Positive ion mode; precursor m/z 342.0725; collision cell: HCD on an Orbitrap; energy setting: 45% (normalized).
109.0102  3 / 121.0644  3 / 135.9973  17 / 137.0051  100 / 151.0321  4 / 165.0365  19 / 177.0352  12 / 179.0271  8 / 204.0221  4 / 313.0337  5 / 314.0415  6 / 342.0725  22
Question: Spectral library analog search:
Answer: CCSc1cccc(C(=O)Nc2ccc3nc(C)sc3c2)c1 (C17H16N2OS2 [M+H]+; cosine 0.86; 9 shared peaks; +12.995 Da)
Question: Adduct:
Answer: [M+H]+
Question: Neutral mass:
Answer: 341.0657
Question: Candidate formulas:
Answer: C8H19Cl2F2N5OS (-0.9 ppm), C12H7F4N7O (+1.2 ppm), C17H15N3OS2 (-1.3 ppm); 49 CHNOPSFCl formulas within 5 ppm
Question: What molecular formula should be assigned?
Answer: C17H15N3OS2
Question: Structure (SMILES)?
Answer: CCSc1ccc(C(=O)Nc2nc(-c3cccnc3)cs2)cc1
